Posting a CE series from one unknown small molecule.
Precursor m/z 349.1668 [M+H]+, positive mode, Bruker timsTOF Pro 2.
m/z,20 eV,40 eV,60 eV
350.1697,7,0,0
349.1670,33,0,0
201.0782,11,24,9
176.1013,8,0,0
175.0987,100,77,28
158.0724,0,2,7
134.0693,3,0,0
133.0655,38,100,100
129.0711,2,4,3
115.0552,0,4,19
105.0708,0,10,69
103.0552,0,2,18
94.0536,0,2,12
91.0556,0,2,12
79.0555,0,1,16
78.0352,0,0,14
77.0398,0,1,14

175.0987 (C9H11N4+) rules the low-energy spectrum, and 133.0655 (C9H9O+) rules the high-energy one.
1. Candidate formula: C20H20N4O2
2. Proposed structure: Cc1cc(NC(=O)CC2OCCc3ccccc32)n(-c2ccccn2)n1
